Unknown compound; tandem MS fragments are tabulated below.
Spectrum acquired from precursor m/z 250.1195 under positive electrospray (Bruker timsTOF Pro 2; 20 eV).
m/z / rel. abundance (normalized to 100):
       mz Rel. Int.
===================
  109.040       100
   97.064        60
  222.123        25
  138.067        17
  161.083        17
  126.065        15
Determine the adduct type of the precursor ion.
[M+H-H2O]+
If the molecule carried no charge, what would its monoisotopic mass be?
267.1219
Precursor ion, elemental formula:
C12H16N3O3+
What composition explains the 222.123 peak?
C11H16N3O2+
Which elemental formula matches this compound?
C12H17N3O4
How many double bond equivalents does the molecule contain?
6
Functional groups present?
carboxylic acid, amide, pyrazole
Suggested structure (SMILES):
Cc1cc(C(=O)NCC2(C(=O)O)CCOCC2)n[nH]1
